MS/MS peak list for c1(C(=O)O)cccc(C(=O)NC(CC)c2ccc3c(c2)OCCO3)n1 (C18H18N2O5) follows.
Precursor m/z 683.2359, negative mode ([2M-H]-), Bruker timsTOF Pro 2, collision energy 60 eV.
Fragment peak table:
297.1252 100
175.0766 40
149.0606 5
121.0404 28
78.0356 4
